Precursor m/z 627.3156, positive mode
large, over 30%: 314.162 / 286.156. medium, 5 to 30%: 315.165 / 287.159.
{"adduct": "[2M+H]+", "formula": "C16H19N5O2", "fragments": "314.162 C16H20N5O2+", "groups": "amide; methoxy; benzene ring; pyrrolidine", "smiles": "COc1ccc(C(=O)N2CCC3(CCC3)C2)cc1-n1cnnn1", "instrument": "Bruker timsTOF Pro 2", "collision_energy": "20 eV", "ccs": "251.3"}
